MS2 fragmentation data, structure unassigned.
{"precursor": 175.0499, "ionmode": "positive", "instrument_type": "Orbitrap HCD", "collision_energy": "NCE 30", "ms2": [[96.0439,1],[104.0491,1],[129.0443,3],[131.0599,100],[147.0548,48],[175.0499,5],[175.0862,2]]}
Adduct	[M+H]+
Formula	C9H6N2O2
Smiles	O=C(O)c1ccc2cnccc2n1
